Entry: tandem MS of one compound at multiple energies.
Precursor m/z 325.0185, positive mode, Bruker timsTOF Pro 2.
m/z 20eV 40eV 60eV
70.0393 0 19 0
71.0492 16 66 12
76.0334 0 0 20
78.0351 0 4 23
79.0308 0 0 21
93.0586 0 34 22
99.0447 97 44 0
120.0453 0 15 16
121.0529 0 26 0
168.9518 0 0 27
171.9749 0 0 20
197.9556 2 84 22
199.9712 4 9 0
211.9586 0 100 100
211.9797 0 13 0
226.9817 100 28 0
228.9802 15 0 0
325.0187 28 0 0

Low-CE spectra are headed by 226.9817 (C8H8BrN2O+); high-CE spectra are headed by 211.9586 (C7H5BrN2O+).
Adduct	[M+H]+
Fragments	226.9817 C8H8BrN2O+, 211.9586 C7H5BrN2O+, 79.0308 C4H3N2+, 71.0492 C4H7O+
Formula	C13H13BrN2O3
Smiles	COc1ccc(Br)cc1-c1noc(C2CCOC2)n1
